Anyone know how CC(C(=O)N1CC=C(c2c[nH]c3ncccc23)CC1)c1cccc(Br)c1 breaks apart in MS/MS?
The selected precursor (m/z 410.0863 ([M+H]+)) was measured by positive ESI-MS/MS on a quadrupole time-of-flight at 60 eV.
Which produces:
30-100%: 171.0921
5-30%: 156.0681	104.0617	198.1031	119.0617	145.0764	155.0602	169.0766
0-5%: 183.0930	131.0608	183.0820	154.0657	185.0681	143.0605	157.0640	144.0694	181.0758
Ion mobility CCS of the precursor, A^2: 189.4
